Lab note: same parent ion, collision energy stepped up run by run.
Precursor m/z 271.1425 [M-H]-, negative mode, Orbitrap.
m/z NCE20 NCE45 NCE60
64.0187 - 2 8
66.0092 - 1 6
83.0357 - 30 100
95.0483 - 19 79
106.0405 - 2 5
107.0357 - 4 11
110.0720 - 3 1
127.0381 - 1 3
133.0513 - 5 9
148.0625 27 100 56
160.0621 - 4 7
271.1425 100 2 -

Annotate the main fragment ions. 148.0625 C6H6N5-, 95.0483 C4H5N3-. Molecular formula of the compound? C12H16N8. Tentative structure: n1cnc2nc(C)cc(NCCc3nnc(C)n3C)n12.
